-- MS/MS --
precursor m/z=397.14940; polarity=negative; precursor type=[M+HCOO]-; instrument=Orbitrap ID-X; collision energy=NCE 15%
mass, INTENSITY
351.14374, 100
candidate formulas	C17H19F3N4O (+0.3 ppm), C13H24F4O6 (+0.8 ppm), C19H25FO3S (+1.0 ppm), C16H30Cl2N2S (+1.5 ppm); 32 CHNOPSFCl formulas within 5 ppm
formula	C17H19F3N4O
smiles	C1CCCC(NC(=O)c2cc(-c3cccnc3)nn2C)(C(F)(F)F)C1
